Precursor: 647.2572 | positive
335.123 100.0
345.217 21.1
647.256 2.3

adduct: [2M+Na]+
formula: C15H16N6O2
precursor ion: C30H32N12NaO4+
instrument: Bruker timsTOF Pro 2
collision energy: 20 eV
ccs: 254.3
